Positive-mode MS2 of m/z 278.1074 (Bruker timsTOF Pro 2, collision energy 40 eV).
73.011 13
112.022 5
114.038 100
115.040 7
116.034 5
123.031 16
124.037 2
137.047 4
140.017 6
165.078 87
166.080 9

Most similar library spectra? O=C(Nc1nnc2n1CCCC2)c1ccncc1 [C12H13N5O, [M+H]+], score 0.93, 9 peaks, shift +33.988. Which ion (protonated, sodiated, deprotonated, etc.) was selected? [M+H]+. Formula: C12H15N5OS. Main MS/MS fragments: 165.078 C7H9N4O+, 123.031 C4H3N4O+, 114.038 C5H8NS+. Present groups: amide, thiazole. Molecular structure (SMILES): Cc1nc(C)c(C(=O)Nc2nnc3n2CCCC3)s1.
